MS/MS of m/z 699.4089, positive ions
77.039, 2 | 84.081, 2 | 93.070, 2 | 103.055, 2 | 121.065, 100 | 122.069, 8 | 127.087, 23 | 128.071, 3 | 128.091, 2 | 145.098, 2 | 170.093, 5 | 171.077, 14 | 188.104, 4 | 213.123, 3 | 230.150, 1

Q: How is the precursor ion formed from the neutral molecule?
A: [2M+H]+
Q: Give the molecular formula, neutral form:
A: C18H27N3O4
Q: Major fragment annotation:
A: 213.123 C10H17N2O3+; 188.104 C7H14N3O3+; 171.077 C7H11N2O3+; 170.093 C7H12N3O2+; 128.071 C6H10NO2+; 127.087 C6H11N2O+; 121.065 C8H9O+
Q: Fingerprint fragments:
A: 84.081 = tetrahydropyridinium (piperidine type)
Q: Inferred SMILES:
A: CC(C)OC(=O)N1CCC(NC(=O)NC2CCCc3occc32)CC1
Q: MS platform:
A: Bruker timsTOF Pro 2
Q: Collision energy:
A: 60 eV
Q: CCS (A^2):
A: 279.1
